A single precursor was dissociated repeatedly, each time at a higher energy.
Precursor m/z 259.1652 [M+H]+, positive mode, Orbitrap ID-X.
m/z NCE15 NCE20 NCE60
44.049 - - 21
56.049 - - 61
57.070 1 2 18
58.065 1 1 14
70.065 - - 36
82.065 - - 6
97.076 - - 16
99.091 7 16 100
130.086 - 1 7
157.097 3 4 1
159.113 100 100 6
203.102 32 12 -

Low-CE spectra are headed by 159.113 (C7H15N2O2+); high-CE spectra are headed by 99.091 (C5H11N2+).
{"fragments": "203.102 C8H15N2O4+; 159.113 C7H15N2O2+; 99.091 C5H11N2+; 97.076 C5H9N2+; 70.065 C4H8N+; 58.065 C3H8N+; 57.070 C4H9+; 56.049 C3H6N+", "formula": "C12H22N2O4", "smiles": "COC(=O)C1CN(C(=O)OC(C)(C)C)C(C)CN1"}
